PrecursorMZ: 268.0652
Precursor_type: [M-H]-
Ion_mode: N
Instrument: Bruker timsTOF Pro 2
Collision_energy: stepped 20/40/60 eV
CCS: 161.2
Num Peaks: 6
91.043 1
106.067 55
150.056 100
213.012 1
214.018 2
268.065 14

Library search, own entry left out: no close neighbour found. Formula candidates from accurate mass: C12H15NO4S (+1.1 ppm), C12H13ClFN3O (-2.4 ppm), C9H16FNO5S (-3.1 ppm); 23 CHNOPSFCl formulas within 10 ppm. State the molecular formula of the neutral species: C12H15NO4S. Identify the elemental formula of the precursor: C12H14NO4S-. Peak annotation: 150.056 C8H8NO2-; 106.067 C7H8N-. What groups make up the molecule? carboxylic acid, aniline nitrogen, sulfonamide, benzene ring. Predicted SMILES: C=CCCS(=O)(=O)Nc1cc(C)cc(C(=O)O)c1.
